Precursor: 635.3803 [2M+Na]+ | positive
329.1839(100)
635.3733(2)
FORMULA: C17H26N2O3
INSTRUMENT: Bruker timsTOF Pro 2
COLLISION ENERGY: stepped 20/40/60 eV
CCS: 265.9
